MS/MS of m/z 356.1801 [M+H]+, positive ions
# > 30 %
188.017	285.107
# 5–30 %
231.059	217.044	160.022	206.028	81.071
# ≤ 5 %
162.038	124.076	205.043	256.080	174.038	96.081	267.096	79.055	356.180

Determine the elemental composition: C20H25N3OS
Formula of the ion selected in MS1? C20H26N3OS+
Which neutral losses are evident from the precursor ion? C4H9N (pyrrolidine) to 285.107
SMILES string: O=C(c1nc(-c2ccccc2)cs1)N1CCCC(N2CCCC2)CC1
Instrument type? Bruker timsTOF Pro 2
CE: 40 eV
CCS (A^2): 177.7
